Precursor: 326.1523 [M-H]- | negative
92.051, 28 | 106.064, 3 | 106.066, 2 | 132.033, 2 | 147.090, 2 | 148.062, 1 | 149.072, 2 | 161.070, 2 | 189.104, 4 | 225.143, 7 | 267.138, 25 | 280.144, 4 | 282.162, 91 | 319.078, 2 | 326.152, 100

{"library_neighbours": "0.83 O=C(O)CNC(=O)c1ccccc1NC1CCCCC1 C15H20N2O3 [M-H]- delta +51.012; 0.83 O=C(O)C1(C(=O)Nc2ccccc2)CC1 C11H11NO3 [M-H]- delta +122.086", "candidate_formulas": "C11H21N9OS (+1.8 ppm), C18H21N3O3 (+3.9 ppm), C16H23F2N3S (+4.6 ppm); 35 CHNOPSFCl formulas within 10 ppm", "formula": "C18H21N3O3", "fragments": "282.162 C17H20N3O-; 280.144 C17H18N3O-; 225.143 C15H17N2-; 189.104 C11H13N2O-; 92.051 C6H6N-", "rdbe": "10", "name": "5-({[2-(dimethylamino)phenyl]methyl}(methyl)carbamoyl)-6-methylpyridine-3-carboxylic acid", "smiles": "Cc1ncc(C(=O)O)cc1C(=O)N(C)Cc1ccccc1N(C)C", "instrument": "Bruker timsTOF Pro 2", "collision_energy": "20 eV", "ccs": "180.7"}
